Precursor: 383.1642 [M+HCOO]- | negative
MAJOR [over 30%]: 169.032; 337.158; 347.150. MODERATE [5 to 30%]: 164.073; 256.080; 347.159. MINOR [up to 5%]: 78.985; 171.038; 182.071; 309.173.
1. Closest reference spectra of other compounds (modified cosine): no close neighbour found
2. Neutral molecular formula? C17H26N2O3S
3. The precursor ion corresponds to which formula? C18H27N2O5S-
4. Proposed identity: N-[2-(2,2-dimethylpyrrolidin-1-yl)ethyl]-2-(2-methanesulfonylphenyl)acetamide
5. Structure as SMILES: CC1(C)CCCN1CCNC(=O)Cc1ccccc1S(C)(=O)=O
6. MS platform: Bruker timsTOF Pro 2
7. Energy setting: 20 eV
8. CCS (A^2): 191.6
